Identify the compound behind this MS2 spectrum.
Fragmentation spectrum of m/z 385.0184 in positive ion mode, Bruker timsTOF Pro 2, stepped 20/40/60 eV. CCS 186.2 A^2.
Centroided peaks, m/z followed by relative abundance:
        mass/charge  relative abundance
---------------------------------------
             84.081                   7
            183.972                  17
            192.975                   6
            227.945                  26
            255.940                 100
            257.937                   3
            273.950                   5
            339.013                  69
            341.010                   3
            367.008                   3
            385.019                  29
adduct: [M+H]+
neutral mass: 384.0102
precursor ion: C16H15Cl2N2O3S+
fragments: 339.013 C15H13Cl2N2OS+; 255.940 C10H4Cl2NOS+; 227.945 C9H4Cl2NS+
neutral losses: CH2O2 (formic acid (or H2O + CO)) to 339.013
diagnostic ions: 84.081 = tetrahydropyridinium (piperidine type)
formula: C16H14Cl2N2O3S
rdbe: 10
groups: carboxylic acid, amide, benzene ring, piperidine, thiazole, aryl chloride
smiles: c1cc(-c2nc(C(=O)N3CCCCC3C(=O)O)cs2)cc(Cl)c1Cl
name: (2R)-1-[2-(3,4-dichlorophenyl)-1,3-thiazole-4-carbonyl]piperidine-2-carboxylic acid
